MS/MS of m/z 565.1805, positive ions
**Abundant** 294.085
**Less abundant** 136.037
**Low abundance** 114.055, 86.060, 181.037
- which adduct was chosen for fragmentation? [2M+Na]+
- Which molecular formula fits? C14H13N3O3
- Can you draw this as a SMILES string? CC(=O)N(C)Cc1nc(-c2cc3ccccc3o2)no1
- Which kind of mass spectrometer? Bruker timsTOF Pro 2
- Which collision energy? stepped 20/40/60 eV
- CCS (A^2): 216.1
